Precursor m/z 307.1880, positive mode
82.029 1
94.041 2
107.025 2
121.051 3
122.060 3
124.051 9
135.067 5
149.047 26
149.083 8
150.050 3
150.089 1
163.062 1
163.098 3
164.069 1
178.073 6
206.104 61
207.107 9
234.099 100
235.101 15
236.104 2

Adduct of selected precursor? [M+H]+
Formula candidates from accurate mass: C14H22N6O2 (+1.0 ppm), C14H30N2OS2 (+2.5 ppm), C12H27N4O3P (-4.4 ppm), C13H27ClN4O2 (-5.0 ppm), C13H26N2O6 (+5.3 ppm); 19 CHNOPSFCl formulas within 10 ppm
Which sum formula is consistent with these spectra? C14H22N6O2
Assign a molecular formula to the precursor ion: C14H23N6O2+
Product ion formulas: 234.099 C10H12N5O2+; 206.104 C9H12N5O+; 149.047 C6H5N4O+
Which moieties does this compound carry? amide, pyrazole, pyrimidine
Elucidated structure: CCN(CC(=O)NC(C)(C)C)c1nc2c(cnn2C)c(=O)[nH]1
Instrument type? Bruker timsTOF Pro 2
Which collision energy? 20/40/60 eV combined
CCS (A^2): 180.2
